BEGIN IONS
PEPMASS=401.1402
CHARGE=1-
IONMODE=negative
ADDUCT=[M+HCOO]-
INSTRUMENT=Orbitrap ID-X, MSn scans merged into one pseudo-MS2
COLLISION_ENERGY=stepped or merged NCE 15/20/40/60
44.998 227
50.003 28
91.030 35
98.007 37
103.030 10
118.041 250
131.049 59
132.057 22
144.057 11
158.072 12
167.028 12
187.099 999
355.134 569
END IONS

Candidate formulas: C17H20N6OS (+0.2 ppm), C12H23F2N4O4P (-1.4 ppm), C13H23ClF2N4O3 (-1.9 ppm), C16H24N2O5S (+3.9 ppm); 40 CHNOPSFCl formulas within 5 ppm
Predicted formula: C17H20N6OS
Can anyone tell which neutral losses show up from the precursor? CH2O2 (formic acid from the adduct) to 355.134
What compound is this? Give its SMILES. Cc1csc(C(C)NC(=O)N2CCN(c3ccc(C#N)cn3)CC2)n1
